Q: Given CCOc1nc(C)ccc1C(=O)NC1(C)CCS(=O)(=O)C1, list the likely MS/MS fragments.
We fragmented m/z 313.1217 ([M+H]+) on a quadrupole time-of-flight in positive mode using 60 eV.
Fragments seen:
80.050 39 C5H6N+
81.034 2 C5H5O+
90.034 6 C6H4N+
92.050 3 C6H6N+
94.066 2 C6H8N+
107.061 7 C6H7N2+
108.045 47 C6H6NO+
117.045 10 C7H5N2+
123.068 2 C7H9NO+
135.056 11 C7H7N2O+
136.040 100 C7H6NO2+
147.069 3 C9H9NO+
